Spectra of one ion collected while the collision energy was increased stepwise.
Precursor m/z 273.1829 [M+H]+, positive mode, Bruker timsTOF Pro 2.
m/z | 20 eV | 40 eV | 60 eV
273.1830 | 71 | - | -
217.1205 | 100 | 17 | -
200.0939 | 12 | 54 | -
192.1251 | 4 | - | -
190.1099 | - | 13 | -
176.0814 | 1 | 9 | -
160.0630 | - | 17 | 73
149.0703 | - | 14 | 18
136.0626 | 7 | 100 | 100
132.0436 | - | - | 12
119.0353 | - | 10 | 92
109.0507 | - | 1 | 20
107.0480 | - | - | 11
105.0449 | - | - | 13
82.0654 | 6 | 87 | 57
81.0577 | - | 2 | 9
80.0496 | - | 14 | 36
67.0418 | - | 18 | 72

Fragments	217.1205 C10H13N6+, 200.0939 C10H10N5+, 190.1099 C9H12N5+, 160.0630 C7H6N5+, 149.0703 C6H7N5+, 132.0436 C6H4N4+, 119.0353 C5H3N4+, 82.0654 C5H8N+
Formula	C14H20N6
Name	rac-(1R,5S)-3-{1-tert-butyl-1H-pyrazolo[3,4-d]pyrimidin-4-yl}-3-azabicyclo[3.1.0]hexan-1-amine
Smiles	CC(C)(C)n1ncc2c(N3CC4CC4(N)C3)ncnc21
